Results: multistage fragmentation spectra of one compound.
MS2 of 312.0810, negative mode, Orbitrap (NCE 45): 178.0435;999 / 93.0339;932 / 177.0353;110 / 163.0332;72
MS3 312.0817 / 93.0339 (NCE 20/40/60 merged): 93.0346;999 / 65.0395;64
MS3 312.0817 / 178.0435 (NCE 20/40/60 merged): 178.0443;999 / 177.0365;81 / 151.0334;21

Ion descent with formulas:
C16H14N3O2S-, minus C10H9N3OS gives C6H5O-
C16H14N3O2S-, minus C8H6O2 gives C8H8N3S-
How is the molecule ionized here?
[M-H]-
Based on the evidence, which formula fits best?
C16H15N3O2S
Compound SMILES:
Cc1cc(C)c2sc(NC(=O)COc3ccccc3)nc2n1
